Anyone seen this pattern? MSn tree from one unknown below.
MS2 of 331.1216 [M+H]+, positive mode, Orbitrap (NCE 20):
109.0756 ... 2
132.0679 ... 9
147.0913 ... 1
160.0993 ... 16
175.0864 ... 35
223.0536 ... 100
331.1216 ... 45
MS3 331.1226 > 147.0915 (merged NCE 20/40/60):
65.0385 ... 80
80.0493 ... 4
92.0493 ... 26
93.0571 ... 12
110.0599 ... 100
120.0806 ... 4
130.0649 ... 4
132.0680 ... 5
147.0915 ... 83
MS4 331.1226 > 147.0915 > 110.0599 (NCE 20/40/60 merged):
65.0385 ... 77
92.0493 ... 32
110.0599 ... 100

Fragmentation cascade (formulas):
C16H19N4O2S+ -(C7H8N2O2S)-> C9H11N2+
{"formula": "C16H18N4O2S", "smiles": "Cc1nc2n(c(=O)c1C)C(CC(=O)NCc1ccccn1)CS2"}
